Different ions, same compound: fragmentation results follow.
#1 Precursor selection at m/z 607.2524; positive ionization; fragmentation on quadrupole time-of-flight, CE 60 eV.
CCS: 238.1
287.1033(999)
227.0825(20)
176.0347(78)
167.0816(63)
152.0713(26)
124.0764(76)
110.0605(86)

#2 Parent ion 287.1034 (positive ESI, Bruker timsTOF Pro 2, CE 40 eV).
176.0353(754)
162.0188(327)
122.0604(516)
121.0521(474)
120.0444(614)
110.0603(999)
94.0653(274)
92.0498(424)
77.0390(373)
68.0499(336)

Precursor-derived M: 303.1226 from 607.2524 as [2M+H]+, 303.1227 from 287.1034 as [M+H-NH3]+.
Q: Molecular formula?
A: C15H17N3O4
Q: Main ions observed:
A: from the [M+H-NH3]+ precursor, 176.0353 C9H6NO3+; 122.0604 C7H8NO+; 121.0521 C7H7NO+; 120.0444 C7H6NO+; 110.0603 C6H8NO+
Q: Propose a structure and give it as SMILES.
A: c1cc(OC)c(NC(=O)Cc2c(C)noc2C)cc1C(N)=O
Q: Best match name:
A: 3-[2-(3,5-dimethyl-1,2-oxazol-4-yl)acetamido]-4-methoxybenzamide
